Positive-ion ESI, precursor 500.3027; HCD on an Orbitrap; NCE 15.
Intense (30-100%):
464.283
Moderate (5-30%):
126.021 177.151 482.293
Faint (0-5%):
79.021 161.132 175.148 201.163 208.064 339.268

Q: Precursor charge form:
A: [M+H]+
Q: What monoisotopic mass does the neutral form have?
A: 499.2968
Q: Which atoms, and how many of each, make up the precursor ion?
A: C26H46NO6S+
Q: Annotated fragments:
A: 482.293 C26H44NO5S+; 464.283 C26H42NO4S+; 126.021 C2H8NO3S+
Q: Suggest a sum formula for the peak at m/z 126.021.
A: C2H8NO3S+
Q: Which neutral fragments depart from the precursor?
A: H2O (water) to 482.293; H4O2 (two waters) to 464.283
Q: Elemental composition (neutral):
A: C26H45NO6S
Q: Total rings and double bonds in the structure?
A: 5
Q: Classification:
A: Steroids and steroid derivatives / Bile acids, alcohols and derivatives
Q: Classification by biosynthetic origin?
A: Terpenoids > Steroids
Q: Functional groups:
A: amide; alcohol; sulfonic acid; steroid-type tetracycle
Q: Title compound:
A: Taurodeoxycholic acid
Q: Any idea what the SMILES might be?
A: C1C2C(CCC3CC(O)CCC32C)C2CCC(C(C)CCC(=O)NCCS(=O)(=O)O)C2(C)C1O
Q: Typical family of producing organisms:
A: Hominidae
